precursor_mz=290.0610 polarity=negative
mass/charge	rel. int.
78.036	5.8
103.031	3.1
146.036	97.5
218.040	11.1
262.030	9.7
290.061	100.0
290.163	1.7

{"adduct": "[M-H]-", "candidate_formulas": "C13H13N3O3S (+1.8 ppm), C12H15ClFNO4 (+3.1 ppm), C11H15FNO5P (+3.7 ppm), C14H6FN7 (+4.8 ppm); 49 CHNOPSFCl formulas within 10 ppm", "formula": "C13H13N3O3S", "fragments": "262.030 C11H8N3O3S-, 218.040 C10H8N3OS-, 103.031 C6H3N2-, 78.036 C5H4N-", "neutral_losses": "C2H4 (ethylene) to 262.030", "smiles": "CCOC(=O)c1sc(NC(=O)c2cccnc2)nc1C", "instrument": "Bruker timsTOF Pro 2", "collision_energy": "20/40/60 eV combined", "ccs": "168.9"}
